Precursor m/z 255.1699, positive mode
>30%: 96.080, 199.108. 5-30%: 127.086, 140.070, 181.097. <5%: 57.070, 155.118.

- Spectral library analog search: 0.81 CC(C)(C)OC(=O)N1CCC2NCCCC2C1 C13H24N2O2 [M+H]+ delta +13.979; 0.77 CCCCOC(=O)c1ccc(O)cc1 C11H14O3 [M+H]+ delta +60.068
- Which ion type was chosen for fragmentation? [M+H]+
- Possible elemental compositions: C13H22N2O3 (-1.6 ppm), C8H23ClN6O (+1.7 ppm), C7H23N6O2P (+2.4 ppm); 4 CHNOPSFCl formulas within 5 ppm
- Which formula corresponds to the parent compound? C13H22N2O3
- Identify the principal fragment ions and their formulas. 199.108 C9H15N2O3+; 181.097 C9H13N2O2+; 140.070 C7H10NO2+; 127.086 C6H11N2O+; 96.080 C6H10N+
- Which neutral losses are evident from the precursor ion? C4H8 (butene) to 199.108
- Count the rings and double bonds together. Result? 4
- SMILES: CC(C)(C)OC(=O)N1CCCC2(CCC(=O)N2)C1
- Instrument: Orbitrap ID-X
- Collision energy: stepped or merged NCE 15/20/60
